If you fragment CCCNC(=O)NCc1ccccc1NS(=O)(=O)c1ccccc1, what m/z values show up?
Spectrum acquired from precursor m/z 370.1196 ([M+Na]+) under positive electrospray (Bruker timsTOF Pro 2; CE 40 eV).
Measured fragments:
                   mass  relative abundance [%]
                109.049                       7
                143.057                     100
                170.044                       5
                171.049                      11
                187.073                       8
                193.049                       5
                202.093                       5
                214.090                       8
                214.098                       6
                229.116                       8
                230.123                      10
